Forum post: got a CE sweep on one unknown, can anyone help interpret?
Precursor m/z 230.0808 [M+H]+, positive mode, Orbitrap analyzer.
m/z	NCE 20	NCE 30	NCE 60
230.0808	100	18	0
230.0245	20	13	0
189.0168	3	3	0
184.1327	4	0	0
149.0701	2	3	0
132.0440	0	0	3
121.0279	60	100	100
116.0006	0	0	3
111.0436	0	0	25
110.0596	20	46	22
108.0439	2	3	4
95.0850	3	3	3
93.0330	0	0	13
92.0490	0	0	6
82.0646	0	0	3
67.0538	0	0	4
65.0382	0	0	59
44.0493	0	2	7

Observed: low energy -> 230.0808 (C13H12NO3+) base peak; high energy -> 121.0279 (C7H5O2+) base peak.
formula: C13H11NO3
class: Benzene and substituted derivatives / Anilides
smiles: O=C(Nc1ccc(O)cc1)c1ccccc1O
name: osalmid
